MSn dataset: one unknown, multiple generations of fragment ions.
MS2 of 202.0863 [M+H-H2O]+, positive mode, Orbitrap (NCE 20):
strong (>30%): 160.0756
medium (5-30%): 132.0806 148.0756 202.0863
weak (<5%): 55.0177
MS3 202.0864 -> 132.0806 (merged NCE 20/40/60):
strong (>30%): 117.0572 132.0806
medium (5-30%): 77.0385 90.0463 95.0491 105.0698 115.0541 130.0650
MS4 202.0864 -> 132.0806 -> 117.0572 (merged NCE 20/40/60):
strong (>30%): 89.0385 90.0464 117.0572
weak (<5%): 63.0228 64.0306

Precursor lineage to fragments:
C12H12NO2+ -(C3H2O2)-> C9H10N+ -(CH3)-> C8H7N+
Formula: C12H13NO3
Smiles: O=C(O)CCN1C(=O)CCc2ccccc21
